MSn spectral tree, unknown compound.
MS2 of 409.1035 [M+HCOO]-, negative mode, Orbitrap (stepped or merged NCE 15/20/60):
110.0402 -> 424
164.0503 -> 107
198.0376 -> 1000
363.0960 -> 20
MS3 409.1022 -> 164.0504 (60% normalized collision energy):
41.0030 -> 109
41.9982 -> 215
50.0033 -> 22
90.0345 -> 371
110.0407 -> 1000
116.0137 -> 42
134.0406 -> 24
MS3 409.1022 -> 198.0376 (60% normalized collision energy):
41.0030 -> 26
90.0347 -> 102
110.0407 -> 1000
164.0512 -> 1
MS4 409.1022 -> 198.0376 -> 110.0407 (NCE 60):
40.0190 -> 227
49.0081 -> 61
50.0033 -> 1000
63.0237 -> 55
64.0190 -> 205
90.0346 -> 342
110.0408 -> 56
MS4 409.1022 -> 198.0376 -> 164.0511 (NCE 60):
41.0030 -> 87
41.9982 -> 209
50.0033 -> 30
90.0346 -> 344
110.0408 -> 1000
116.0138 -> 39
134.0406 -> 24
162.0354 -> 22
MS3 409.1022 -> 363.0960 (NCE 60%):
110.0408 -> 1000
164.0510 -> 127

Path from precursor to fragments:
C19H19F2N2O4S- -(CH2O2)-> C18H17F2N2O2S-
- What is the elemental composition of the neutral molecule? C18H18F2N2O2S
- Deduced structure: O=C(CCSCCC(=O)Nc1cccc(F)c1)Nc1cccc(F)c1
